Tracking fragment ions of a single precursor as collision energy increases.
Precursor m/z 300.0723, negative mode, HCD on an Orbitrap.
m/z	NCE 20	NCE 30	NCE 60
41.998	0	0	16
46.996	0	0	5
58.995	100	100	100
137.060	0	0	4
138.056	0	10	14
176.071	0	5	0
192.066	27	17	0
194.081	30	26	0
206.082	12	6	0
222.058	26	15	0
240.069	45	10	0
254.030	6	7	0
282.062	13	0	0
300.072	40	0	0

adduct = [M-H]-
fragments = 282.062 C13H16NO2S2-; 240.069 C11H14NO3S-; 222.058 C11H12NO2S-; 206.082 C11H12NO3-; 194.081 C10H12NO3-; 192.066 C10H10NO3-; 138.056 C7H8NO2-; 58.995 C2H3S-
formula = C13H19NO3S2
name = N-[(6-Hydroxy-1,4-dithiepan-6-yl)methyl]-2,5-dimethylfuran-3-carboxamide
smiles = Cc1cc(C(=O)NCC2(O)CSCCSC2)c(C)o1
